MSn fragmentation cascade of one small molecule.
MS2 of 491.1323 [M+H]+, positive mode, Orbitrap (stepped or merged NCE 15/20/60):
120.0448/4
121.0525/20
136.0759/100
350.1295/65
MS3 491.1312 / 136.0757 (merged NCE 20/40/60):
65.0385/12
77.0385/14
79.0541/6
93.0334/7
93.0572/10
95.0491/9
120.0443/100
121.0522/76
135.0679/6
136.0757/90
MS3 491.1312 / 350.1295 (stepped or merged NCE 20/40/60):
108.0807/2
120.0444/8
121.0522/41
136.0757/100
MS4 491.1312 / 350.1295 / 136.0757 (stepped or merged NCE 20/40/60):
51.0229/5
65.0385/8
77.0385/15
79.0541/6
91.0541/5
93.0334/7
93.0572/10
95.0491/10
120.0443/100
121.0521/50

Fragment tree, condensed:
C23H27N2O6S2+, minus C15H17NO5S2 gives C8H10NO+
C23H27N2O6S2+, minus C6H5O2S gives C17H22N2O4S+, minus C9H12NO3S gives C8H10NO+
{"formula": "C23H26N2O6S2", "smiles": "COc1ccccc1N(CC(O)CN(c1ccccc1)S(C)(=O)=O)S(=O)(=O)c1ccccc1"}
